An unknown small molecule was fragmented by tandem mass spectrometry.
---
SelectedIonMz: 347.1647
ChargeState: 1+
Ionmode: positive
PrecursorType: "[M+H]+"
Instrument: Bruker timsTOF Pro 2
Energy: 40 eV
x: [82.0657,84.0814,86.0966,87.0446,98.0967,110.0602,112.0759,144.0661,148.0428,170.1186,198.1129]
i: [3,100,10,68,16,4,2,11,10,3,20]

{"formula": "C15H26N2O5S", "smiles": "O=C(C1COCCO1)N1CCC(S(=O)(=O)N2CCCCC2)CC1", "name": "1-(1,4-dioxane-2-carbonyl)-4-(piperidine-1-sulfonyl)piperidine"}
